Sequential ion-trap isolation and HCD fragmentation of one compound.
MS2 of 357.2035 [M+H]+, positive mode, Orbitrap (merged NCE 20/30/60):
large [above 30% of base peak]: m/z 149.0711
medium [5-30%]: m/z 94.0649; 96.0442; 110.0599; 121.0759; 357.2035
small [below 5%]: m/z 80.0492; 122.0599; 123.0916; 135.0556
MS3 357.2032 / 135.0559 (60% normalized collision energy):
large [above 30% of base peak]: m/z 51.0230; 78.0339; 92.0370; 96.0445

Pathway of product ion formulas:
C18H25N6O2+, minus C11H18N4O gives C7H7N2O+
Formula: C18H24N6O2
Smiles: CN(C)c1ncccc1C(=O)NCC1CCC(c2nc(C3CC3)n[nH]2)O1
